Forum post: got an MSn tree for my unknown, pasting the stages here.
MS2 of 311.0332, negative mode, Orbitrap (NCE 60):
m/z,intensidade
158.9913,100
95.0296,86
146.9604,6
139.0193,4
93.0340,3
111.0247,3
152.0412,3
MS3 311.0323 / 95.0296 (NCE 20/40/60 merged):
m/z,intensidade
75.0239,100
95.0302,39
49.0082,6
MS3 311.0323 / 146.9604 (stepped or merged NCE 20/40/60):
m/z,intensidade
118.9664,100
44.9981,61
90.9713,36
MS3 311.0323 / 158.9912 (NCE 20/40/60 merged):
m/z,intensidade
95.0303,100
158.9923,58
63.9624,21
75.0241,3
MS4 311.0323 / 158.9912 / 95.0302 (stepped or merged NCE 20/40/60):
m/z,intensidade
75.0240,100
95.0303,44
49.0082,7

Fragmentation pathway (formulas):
C13H12FN2O2S2-, minus C7H8N2O2S2 gives C6H4F-
{"adduct": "[M-H]-", "formula": "C13H13FN2O2S2", "smiles": "O=S(=O)(Nc1nc2c(s1)CCCC2)c1ccc(F)cc1", "name": "4-fluoro-N-(4,5,6,7-tetrahydro-1,3-benzothiazol-2-yl)benzenesulfonamide"}
